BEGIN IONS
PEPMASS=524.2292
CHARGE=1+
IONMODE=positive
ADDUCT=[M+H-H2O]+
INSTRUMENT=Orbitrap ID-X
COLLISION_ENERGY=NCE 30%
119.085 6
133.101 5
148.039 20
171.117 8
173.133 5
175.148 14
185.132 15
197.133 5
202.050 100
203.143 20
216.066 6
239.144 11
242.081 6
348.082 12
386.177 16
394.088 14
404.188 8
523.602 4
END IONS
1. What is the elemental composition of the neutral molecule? C29H35NO9
2. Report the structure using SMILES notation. CC(=O)OCC1(C)C(OC(C)=O)CCC2(C)C1CC(O)C1(C)Oc3cc(-c4cccnc4)oc(=O)c3C(O)C21
3. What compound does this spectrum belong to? 7-deacetylpyripyropene A
4. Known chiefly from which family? Trichocomaceae
